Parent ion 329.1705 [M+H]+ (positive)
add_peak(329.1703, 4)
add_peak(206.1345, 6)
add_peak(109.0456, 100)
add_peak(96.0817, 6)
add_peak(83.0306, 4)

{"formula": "C16H25FN2O2S", "diagnostic_ions": "109.0456 = fluorobenzyl", "groups": "tertiary amine, sulfonamide, benzene ring, piperidine, aryl fluoride", "name": "N-({1-[(2-fluorophenyl)methyl]piperidin-4-yl}methyl)propane-1-sulfonamide", "smiles": "CCCS(=O)(=O)NCC1CCN(Cc2ccccc2F)CC1", "instrument": "Bruker timsTOF Pro 2", "collision_energy": "40 eV"}
